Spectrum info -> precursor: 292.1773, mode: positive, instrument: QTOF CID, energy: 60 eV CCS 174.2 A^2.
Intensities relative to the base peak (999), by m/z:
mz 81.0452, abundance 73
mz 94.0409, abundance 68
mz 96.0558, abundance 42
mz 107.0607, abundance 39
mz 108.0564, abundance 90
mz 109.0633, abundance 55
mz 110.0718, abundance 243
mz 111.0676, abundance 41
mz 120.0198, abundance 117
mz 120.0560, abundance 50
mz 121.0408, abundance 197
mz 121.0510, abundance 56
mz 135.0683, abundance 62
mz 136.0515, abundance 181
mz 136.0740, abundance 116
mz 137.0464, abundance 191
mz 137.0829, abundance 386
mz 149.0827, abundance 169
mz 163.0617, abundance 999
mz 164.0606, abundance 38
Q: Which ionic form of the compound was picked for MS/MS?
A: [M+H]+
Q: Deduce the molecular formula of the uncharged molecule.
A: C14H21N5O2
Q: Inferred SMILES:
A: CC1CC(C(=O)Nc2cnc(N3CCNCC3)nc2)CO1
